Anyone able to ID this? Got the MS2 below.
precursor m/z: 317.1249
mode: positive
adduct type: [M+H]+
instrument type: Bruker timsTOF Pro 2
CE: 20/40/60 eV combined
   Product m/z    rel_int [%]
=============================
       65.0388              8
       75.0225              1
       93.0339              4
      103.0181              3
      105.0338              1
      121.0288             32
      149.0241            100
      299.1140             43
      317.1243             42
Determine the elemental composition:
C15H16N4O4
Molecular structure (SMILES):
O=C(O)c1ccc(C(=O)N2CCCC(c3nc(=O)[nH][nH]3)C2)cc1
Structure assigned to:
4-[3-(5-oxo-2,5-dihydro-1H-1,2,4-triazol-3-yl)piperidine-1-carbonyl]benzoic acid
